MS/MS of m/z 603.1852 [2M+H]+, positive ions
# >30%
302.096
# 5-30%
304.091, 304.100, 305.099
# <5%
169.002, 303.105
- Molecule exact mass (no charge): 301.0881
- Top-ranked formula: C14H17ClFNO3
- MS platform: Bruker timsTOF Pro 2
- Collision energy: 20 eV
- Collision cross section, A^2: 227.3
